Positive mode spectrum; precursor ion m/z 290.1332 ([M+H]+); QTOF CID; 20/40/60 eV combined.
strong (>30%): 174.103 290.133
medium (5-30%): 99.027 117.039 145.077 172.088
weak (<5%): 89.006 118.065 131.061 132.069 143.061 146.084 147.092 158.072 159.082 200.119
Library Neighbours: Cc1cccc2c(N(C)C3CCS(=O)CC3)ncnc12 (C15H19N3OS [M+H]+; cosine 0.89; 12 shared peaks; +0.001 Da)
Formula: C15H19N3OS
Precursor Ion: C15H20N3OS+
Fragments: 174.103 C10H12N3+; 172.088 C10H10N3+; 158.072 C9H8N3+; 145.077 C9H9N2+; 99.027 C5H7S+
Smiles: Cc1cccc2ncnc(N(C)C3CCS(=O)CC3)c12
